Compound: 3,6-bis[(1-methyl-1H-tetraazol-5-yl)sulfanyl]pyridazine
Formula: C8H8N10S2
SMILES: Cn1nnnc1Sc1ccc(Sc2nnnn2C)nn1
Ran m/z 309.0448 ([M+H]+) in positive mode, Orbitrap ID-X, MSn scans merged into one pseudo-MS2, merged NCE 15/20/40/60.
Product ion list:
Abundant, 30-100% at m/z 45.975	55.029	79.029 [C4H3N2+]	87.001	165.023	198.003.
Less abundant, 5-30% at m/z 52.018	63.943	83.035 [C2H3N4+]	113.959	118.973	119.981.
